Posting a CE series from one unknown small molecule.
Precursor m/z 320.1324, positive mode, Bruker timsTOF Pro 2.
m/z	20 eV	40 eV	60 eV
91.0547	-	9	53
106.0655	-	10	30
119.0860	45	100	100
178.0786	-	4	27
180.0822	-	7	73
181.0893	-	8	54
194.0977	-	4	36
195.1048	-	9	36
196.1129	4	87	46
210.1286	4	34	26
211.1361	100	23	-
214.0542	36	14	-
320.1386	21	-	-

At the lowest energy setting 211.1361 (C15H17N+) is the base peak; at the highest, 119.0860 (C9H11+) is.
adduct: [M+H]+
fragments: 214.0542 C9H12NO3S+, 211.1361 C15H17N+, 210.1286 C15H16N+, 196.1129 C14H14N+, 194.0977 C14H12N+, 178.0786 C14H10+, 119.0860 C9H11+, 106.0655 C7H8N+
formula: C17H21NO3S
smiles: Cc1cc(C)cc(CNc2ccc(S(=O)(=O)CCO)cc2)c1
